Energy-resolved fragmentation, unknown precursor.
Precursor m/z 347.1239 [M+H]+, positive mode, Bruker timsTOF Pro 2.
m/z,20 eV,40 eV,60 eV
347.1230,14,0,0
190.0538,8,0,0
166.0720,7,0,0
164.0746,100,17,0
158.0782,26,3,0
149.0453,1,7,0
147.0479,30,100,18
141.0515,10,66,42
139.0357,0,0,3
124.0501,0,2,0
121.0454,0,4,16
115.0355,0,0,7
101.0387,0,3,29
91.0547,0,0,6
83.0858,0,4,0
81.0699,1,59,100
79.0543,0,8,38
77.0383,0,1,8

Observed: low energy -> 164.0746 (C6H14NO2S+) base peak; high energy -> 81.0699 (C6H9+) base peak.
{"fragments": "164.0746 C6H14NO2S+, 158.0782 C8H10F2N+, 147.0479 C6H11O2S+, 141.0515 C8H7F2+, 101.0387 C8H5+, 81.0699 C6H9+, 79.0543 C6H7+", "formula": "C15H20F2N2O3S", "smiles": "O=C(NCCc1ccc(F)c(F)c1)NCC1CCS(=O)(=O)CC1"}
